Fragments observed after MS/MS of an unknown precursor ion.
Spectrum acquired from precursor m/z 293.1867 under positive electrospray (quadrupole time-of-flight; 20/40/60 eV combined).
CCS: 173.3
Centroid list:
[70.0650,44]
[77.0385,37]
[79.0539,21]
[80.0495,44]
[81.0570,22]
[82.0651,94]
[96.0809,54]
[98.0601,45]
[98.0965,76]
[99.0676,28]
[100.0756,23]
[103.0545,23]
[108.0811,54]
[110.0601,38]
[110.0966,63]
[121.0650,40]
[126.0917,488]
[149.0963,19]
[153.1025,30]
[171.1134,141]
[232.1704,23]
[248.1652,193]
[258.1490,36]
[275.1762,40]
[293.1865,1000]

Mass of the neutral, [M+H]+ basis: 293.1867 - 1.0073 = 292.1794 Da
For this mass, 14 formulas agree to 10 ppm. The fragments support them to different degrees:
C9H24N8OS +0.2 ppm, 85%
C16H24N2O3 +2.5 ppm, 94%
C10H25N6O2P +6.0 ppm, 73%
C9H21FN8O2 +7.8 ppm, 75%
Assigning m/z 232.1704 as C15H22NO+ works for C16H24N2O3; the same peak has no subformula in C9H24N8OS.
C16H24N2O3 explains the most fragment signal, so it is taken as the formula (+2.5 ppm, 6 rings plus double bonds).
Annotated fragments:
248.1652 C15H22NO2+, loss of formamide (or NH3 + CO) (CH3NO)
171.1134 C8H15N2O2+, loss of C8H10O
126.0917 C7H12NO+, loss of C9H13NO2
110.0966 C7H12N+, loss of C9H13NO3
108.0811 C7H10N+, loss of C9H15NO3
98.0965 C6H12N+, loss of C10H13NO3
82.0651 C5H8N+, loss of C11H17NO3
Substructure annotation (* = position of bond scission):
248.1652 *C1(O)CCCN(CCOc2cccc(CC)c2)C1
171.1134 *CCN1CCCC(O)(C(N)=O)C1
126.0917 *CCN1CCCC(*)(O)C1
Best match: 1-[2-(3-ethylphenoxy)ethyl]-3-hydroxypiperidine-3-carboxamide (C16H24N2O3), SMILES c1(CC)cccc(OCCN2CCCC(O)(C(N)=O)C2)c1
